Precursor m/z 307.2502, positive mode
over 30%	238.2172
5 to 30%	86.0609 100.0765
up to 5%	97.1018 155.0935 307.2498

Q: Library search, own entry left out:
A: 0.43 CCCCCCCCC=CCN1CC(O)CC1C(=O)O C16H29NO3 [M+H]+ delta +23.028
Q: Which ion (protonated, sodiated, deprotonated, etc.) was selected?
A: [M+H]+
Q: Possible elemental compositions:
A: C14H31FN4O2 (-0.6 ppm), C17H30N4O (+3.1 ppm), C16H34O5 (+7.5 ppm), C14H34N4OS (-7.9 ppm); 7 CHNOPSFCl formulas within 10 ppm
Q: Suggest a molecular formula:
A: C17H30N4O
Q: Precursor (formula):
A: C17H31N4O+
Q: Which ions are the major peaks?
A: 238.2172 C15H28NO+; 100.0765 C5H10NO+; 86.0609 C4H8NO+
Q: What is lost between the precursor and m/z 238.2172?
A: C2H3N3
Q: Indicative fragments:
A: 100.0765 = methylene-morpholinium
Q: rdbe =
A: 5
Q: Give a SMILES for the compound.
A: N1(CC2CCC(C(C)(C)C)CC2)CCOCC1c1nc[nH]n1
Q: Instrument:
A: Bruker timsTOF Pro 2
Q: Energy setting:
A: 40 eV
Q: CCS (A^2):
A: 181.9
